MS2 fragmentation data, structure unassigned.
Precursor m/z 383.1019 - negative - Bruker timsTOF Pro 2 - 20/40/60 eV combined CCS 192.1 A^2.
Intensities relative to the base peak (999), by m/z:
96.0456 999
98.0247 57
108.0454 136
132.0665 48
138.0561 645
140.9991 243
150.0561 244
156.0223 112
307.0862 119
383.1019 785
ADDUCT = [M-H]-
FORMULA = C17H21ClN2O6
SMILES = O(C)c1ccc(Cl)cc1N1CC(C(=O)NC(C)(COC)C(=O)O)CC1=O
